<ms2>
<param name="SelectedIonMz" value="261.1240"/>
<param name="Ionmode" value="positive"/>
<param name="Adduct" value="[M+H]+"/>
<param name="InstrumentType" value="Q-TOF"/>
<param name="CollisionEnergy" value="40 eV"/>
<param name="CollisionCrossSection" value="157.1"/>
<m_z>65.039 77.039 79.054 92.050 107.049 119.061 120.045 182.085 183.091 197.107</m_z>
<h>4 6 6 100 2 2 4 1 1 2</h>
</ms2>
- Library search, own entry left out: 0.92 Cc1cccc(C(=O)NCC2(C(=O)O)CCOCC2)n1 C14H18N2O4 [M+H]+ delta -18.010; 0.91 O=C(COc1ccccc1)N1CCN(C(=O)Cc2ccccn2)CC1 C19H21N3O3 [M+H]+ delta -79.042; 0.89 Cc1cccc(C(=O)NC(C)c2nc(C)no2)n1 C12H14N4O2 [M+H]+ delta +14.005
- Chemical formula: C14H16N2O3
- Peak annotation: 92.050 C6H6N+; 79.054 C6H7+; 77.039 C6H5+
- Groups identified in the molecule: carboxylic acid; amide; pyridine
- Resolved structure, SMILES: Cc1ccnc(C(=O)NC2CC2C2CC2C(=O)O)c1
